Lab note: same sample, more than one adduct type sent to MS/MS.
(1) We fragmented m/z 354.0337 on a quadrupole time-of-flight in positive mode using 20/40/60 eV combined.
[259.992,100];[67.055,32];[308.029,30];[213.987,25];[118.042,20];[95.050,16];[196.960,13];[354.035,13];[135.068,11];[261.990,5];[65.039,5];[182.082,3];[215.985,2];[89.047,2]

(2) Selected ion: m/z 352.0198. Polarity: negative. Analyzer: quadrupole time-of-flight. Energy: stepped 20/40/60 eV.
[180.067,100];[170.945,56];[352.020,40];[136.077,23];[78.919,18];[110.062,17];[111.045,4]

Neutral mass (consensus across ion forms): 353.0264 from 354.0337 as [M+H]+; 353.0271 from 352.0198 as [M-H]-
1. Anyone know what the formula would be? C15H16BrNO4
2. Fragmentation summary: from the [M+H]+ precursor, 308.029 C14H15BrNO2+; 259.992 C9H11BrNO3+; 213.987 C8H9BrNO+; 118.042 C8H6O+; 67.055 C5H7+
3. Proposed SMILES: O=C(NCC(Oc1ccc(Br)cc1)C(=O)O)C1CC=CC1
4. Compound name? 2-(4-bromophenoxy)-3-[(cyclopent-3-en-1-yl)formamido]propanoic acid
